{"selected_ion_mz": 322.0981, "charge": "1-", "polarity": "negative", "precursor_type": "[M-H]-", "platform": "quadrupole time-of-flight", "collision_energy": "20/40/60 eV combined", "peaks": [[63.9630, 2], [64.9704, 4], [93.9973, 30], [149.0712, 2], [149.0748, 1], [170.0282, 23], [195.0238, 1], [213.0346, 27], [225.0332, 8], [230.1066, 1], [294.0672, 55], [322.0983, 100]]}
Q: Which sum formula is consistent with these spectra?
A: C13H17N5O3S
Q: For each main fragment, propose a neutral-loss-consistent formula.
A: 294.0672 C11H12N5O3S-; 213.0346 C8H9N2O3S-; 93.9973 CH4NO2S-
Q: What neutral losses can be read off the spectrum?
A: C2H4 (ethylene) to 294.0672
Q: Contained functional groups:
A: amide; sulfonamide; benzene ring
Q: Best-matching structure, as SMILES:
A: CCn1cnnc1CNC(=O)c1cccc(S(=O)(=O)NC)c1
